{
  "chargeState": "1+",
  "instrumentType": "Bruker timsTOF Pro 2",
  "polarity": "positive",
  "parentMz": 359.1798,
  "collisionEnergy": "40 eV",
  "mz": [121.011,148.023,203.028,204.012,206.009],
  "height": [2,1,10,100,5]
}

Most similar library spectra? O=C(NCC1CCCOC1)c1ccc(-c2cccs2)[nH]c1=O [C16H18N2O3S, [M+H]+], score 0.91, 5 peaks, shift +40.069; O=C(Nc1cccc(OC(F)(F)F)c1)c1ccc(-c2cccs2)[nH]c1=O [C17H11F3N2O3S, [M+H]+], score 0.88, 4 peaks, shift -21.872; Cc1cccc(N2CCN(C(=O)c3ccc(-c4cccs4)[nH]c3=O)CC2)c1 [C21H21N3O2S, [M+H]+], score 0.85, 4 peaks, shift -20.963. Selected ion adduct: [M+H]+. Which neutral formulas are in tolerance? C19H31ClO2S (-2.2 ppm), C11H28FN6O2PS (+2.6 ppm), C20H26N2O2S (+2.9 ppm); 67 CHNOPSFCl formulas within 10 ppm. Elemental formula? C20H26N2O2S. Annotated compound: N-cyclohexyl-N-(2-methylpropyl)-2-oxo-6-(thiophen-2-yl)-1,2-dihydropyridine-3-carboxamide. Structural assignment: c1cc(-c2cccs2)[nH]c(=O)c1C(=O)N(CC(C)C)C1CCCCC1.
